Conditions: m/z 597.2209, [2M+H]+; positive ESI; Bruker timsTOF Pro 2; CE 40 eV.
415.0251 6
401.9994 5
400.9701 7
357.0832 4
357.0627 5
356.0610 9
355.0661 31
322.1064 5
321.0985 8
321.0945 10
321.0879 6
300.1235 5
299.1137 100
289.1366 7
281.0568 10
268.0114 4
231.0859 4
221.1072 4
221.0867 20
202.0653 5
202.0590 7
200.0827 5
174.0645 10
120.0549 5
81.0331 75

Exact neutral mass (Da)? 298.1066. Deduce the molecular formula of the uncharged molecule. C15H14N4O3. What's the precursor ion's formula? C30H29N8O6+. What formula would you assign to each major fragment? 299.1137 C15H15N4O3+, 174.0645 C9H8N3O+, 81.0331 C5H5O+. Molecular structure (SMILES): O=C(CCc1nc(-c2ccccn2)no1)NCc1ccco1.
